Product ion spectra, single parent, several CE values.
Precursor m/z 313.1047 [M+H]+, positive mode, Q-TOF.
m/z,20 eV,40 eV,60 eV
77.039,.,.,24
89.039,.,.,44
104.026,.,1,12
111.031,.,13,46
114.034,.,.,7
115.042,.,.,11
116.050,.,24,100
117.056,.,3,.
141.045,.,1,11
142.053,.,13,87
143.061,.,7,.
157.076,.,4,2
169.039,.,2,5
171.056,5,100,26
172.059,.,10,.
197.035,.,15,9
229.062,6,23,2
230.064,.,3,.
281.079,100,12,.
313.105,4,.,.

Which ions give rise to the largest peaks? 281.079 C13H9N6O2+, 229.062 C12H9N2O3+, 197.035 C11H5N2O2+, 171.056 C10H7N2O+, 142.053 C9H6N2+, 141.045 C9H5N2+, 111.031 C3H3N4O+, 77.039 C6H5+
Top-ranked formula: C14H12N6O3
Report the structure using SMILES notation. COC(=O)c1cc(C(=O)Nc2nnc[nH]2)n(-c2ccccc2)n1
